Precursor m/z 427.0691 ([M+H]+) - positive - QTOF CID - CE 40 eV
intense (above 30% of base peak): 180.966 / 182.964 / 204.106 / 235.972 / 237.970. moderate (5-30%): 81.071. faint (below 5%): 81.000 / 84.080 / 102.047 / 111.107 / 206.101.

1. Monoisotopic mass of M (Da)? 426.0613
2. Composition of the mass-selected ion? C18H24BrN2O3S+
3. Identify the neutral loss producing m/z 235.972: C8H17NO2S
4. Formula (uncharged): C18H23BrN2O3S
5. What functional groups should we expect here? tertiary amine, benzene ring, aryl bromide
6. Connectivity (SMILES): CS(=O)(=O)C1CCCCC1N(C)Cc1ncc(-c2cccc(Br)c2)o1
7. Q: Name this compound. N-{[5-(3-bromophenyl)-1,3-oxazol-2-yl]methyl}-2-methanesulfonyl-N-methylcyclohexan-1-amine
